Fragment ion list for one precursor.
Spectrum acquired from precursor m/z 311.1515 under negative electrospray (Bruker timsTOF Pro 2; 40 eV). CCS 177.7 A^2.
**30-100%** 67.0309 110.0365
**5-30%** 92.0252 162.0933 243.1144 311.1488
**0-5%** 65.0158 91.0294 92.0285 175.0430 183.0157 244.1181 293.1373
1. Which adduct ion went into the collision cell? [M-H]-
2. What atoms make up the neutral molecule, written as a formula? C17H20N4O2
3. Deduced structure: C(Cc1ccccc1)CN1CCC(NC(=O)c2cc[nH]n2)C1=O
4. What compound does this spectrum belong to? N-[2-oxo-1-(3-phenylpropyl)pyrrolidin-3-yl]-1H-pyrazole-3-carboxamide
